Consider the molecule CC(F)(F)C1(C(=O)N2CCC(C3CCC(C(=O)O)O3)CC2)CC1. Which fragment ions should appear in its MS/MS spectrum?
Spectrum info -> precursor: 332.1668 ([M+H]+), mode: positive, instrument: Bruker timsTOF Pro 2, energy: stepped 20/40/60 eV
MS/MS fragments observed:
85.045   11 (C5H6F+), 95.050   4 (C6H7O+), 113.040   5 (C6H6FO+), 115.056   4 (C6H8FO+), 244.135   20, 292.155   11 (C16H22NO4+), 312.161   100 (C16H23FNO4+), 332.167   24 (C16H24F2NO4+)
